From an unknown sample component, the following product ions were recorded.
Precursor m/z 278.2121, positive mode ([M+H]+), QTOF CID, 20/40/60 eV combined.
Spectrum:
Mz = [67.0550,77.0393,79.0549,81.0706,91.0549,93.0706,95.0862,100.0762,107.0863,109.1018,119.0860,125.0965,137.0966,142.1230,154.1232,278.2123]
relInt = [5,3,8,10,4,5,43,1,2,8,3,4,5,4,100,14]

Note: [M+H]+ assumed; M = 278.2121 - 1.0073 = 277.2048 Da.
Mass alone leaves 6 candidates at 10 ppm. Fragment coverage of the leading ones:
C10H27N7S -0.1 ppm, 25%
C14H28FNO3 -1.8 ppm, 2%
C17H27NO2 +2.3 ppm, 85%
C10H24FN7O +7.9 ppm, 78%
C14H31NO2S -9.8 ppm, 2%
C17H27NO2 is favoured by the fragmentation data (+2.3 ppm; RDBE 5).
Assign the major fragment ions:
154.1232 C9H16NO+, loss of C8H12O
137.0966 C9H13O+, loss of C8H15NO
109.1018 C8H13+, loss of C9H15NO2
95.0862 C7H11+, loss of C10H17NO2
93.0706 C7H9+, loss of C10H19NO2
81.0706 C6H9+, loss of C11H19NO2
79.0549 C6H7+, loss of C11H21NO2
Solution: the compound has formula C17H27NO2 and SMILES C=CCC1(NC(=O)CC2CC3CCC2C3)CCOCC1.
